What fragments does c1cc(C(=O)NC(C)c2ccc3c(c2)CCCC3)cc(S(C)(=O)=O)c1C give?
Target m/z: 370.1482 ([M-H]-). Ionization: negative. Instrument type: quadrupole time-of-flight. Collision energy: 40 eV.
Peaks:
- +++ [> 30 %]: 78.9866 [CH3O2S-]; 169.0326 [C8H9O2S-]
- ++ [5–30 %]: 106.0433; 63.9642 [O2S-]; 131.0865 [C10H11-]
- + [≤ 5 %]: 154.0079 [C7H6O2S-]
